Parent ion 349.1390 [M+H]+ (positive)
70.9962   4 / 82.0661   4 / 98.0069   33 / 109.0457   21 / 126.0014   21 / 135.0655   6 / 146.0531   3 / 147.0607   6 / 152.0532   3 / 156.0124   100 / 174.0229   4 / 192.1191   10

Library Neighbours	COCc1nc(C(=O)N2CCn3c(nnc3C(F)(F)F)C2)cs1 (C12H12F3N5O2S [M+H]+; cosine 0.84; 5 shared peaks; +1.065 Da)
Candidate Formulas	C18H21FN2O2S (+2.7 ppm), C18H16N6O2 (-5.0 ppm), C11H25ClN2O8 (+5.1 ppm), C13H27F2O4PS (-5.3 ppm); 84 CHNOPSFCl formulas within 10 ppm
Formula	C18H21FN2O2S
Diagnostic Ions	109.0457 = fluorobenzyl
Smiles	COCc1nc(C(=O)N2CCC(Cc3ccc(F)cc3)CC2)cs1
Instrument	Bruker timsTOF Pro 2
Collision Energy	60 eV
Ccs	186.2
